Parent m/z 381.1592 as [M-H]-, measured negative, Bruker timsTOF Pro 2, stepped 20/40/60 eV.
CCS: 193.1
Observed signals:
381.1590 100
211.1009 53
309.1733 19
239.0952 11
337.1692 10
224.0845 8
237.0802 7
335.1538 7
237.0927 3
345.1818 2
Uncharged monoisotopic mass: 382.1659
Formula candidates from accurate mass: C12H26F4N4O3S (+0.8 ppm), C19H27ClN2O4 (+1.4 ppm), C19H28Cl2N4 (-6.9 ppm), C20H30O3S2 (+7.4 ppm); 91 CHNOPSFCl formulas within 10 ppm
Elemental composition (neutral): C19H27ClN2O4
What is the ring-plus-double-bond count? 7
Proposed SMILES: CCC(C)N(CC(=O)O)C(=O)c1cc(NC(=O)CC(C)(C)C)ccc1Cl
